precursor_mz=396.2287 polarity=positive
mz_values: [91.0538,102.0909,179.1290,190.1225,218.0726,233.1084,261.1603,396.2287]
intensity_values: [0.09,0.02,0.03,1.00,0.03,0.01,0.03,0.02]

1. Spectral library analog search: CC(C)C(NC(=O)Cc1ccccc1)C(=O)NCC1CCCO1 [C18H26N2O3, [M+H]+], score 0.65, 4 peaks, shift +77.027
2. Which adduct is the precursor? [M+H]+
3. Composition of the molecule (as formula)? C23H29N3O3
4. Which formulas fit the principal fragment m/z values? 261.1603 C15H21N2O2+, 190.1225 C12H16NO+, 91.0538 C7H7+
5. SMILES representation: C(=O)(NC(C)C(=O)NCc1ccccc1)C(c1ccccc1)N1CCC(O)CC1
6. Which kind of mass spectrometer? Orbitrap ID-X
7. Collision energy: NCE 30
